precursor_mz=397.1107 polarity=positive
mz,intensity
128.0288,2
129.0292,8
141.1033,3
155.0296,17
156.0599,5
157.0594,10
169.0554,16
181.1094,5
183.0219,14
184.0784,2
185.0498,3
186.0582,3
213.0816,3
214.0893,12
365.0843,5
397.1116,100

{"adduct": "[M+H]+", "neutral_mass": "396.1023", "candidate_formulas": "C9H23Cl2FN8O2S (+2.1 ppm), C17H21ClN4O3S (+2.9 ppm), C14H24F4O4S2 (-4.5 ppm), C10H21ClF3N6O3P (-4.8 ppm), C17H18ClFN4O4 (+8.5 ppm); 195 CHNOPSFCl formulas within 10 ppm", "formula": "C17H21ClN4O3S", "precursor_ion": "C17H22ClN4O3S+", "neutral_losses": "CH4O (methanol) to 365.0843", "smiles": "CCn1c(SCc2ccc(C(=O)OC)c(Cl)c2)nnc1N1CCOCC1", "instrument": "Bruker timsTOF Pro 2", "collision_energy": "stepped 20/40/60 eV", "ccs": "182.1"}
